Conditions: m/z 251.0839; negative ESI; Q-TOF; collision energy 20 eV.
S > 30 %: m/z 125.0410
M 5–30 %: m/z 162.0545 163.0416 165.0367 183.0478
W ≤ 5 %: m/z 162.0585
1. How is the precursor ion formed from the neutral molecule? [M-H]-
2. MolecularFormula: C12H13FN2O3
3. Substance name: 1-[2-(2-fluoro-5-methylphenoxy)acetyl]imidazolidin-2-one
4. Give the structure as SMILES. Cc1ccc(F)c(OCC(=O)N2CCNC2=O)c1
